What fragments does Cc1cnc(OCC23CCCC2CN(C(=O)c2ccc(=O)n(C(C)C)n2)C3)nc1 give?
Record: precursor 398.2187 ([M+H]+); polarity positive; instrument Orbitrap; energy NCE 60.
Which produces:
- Tall [over 30%]: 183.076	141.029	123.018	111.055
- Medium [5 to 30%]: 165.066	124.111	113.034	107.085	79.054
